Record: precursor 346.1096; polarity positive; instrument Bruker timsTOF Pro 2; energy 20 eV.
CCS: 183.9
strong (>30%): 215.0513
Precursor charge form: [M+H]+. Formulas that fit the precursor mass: C19H12FN5O (-0.8 ppm), C10H23N3O6S2 (-1.5 ppm), C18H16FNO5 (+3.1 ppm), C12H18F3NO7 (-3.5 ppm); 74 CHNOPSFCl formulas within 10 ppm. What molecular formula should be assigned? C18H16FNO5. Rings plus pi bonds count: 11. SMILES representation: O=C(O)C1COCCN1C(=O)c1ccc(Oc2cccc(F)c2)cc1.
